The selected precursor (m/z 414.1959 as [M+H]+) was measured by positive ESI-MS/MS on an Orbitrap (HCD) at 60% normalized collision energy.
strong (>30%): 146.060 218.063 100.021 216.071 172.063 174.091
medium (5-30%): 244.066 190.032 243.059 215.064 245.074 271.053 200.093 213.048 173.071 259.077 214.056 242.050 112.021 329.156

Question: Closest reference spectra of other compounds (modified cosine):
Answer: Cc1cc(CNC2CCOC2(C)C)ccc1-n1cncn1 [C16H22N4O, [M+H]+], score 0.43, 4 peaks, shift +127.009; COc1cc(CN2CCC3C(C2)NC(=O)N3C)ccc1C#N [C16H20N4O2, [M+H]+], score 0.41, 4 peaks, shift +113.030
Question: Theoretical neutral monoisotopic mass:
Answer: 413.1885
Question: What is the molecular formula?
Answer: C21H27N5O2S
Question: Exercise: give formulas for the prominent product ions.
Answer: 173.071 C10H9N2O+, 100.021 C4H6NS+
Question: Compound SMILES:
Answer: CCOc1ccc(-n2nnc(-c3nc(C)c(C(=O)NCCC(C)C)s3)c2C)cc1
